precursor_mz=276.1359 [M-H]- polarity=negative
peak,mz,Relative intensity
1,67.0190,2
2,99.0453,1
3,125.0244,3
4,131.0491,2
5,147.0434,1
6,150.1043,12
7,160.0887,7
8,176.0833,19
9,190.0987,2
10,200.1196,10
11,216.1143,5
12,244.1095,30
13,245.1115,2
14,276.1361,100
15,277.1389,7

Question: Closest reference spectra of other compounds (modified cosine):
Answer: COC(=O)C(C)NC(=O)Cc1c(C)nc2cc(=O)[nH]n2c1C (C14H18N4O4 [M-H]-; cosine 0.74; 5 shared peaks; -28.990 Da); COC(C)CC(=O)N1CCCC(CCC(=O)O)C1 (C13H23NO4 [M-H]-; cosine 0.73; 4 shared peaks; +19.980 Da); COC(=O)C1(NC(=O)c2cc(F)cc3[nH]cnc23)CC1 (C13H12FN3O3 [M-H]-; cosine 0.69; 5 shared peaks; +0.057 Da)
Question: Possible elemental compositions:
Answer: C14H19N3O3 (+1.9 ppm), C11H20FN3O4 (-2.2 ppm), C9H20ClN7O (+5.0 ppm), C8H20N7O2P (+5.7 ppm), C12H16FN7 (-7.0 ppm); 11 CHNOPSFCl formulas within 10 ppm
Question: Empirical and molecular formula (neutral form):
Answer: C14H19N3O3
Question: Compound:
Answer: methyl 2-[(5-cyclopentyl-1H-pyrazol-3-yl)carbamoyl]cyclopropane-1-carboxylate
Question: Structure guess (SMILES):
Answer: COC(=O)C1CC1C(=O)Nc1cc(C2CCCC2)[nH]n1
Question: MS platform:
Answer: Bruker timsTOF Pro 2
Question: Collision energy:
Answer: stepped 20/40/60 eV
Question: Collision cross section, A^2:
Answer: 175.7
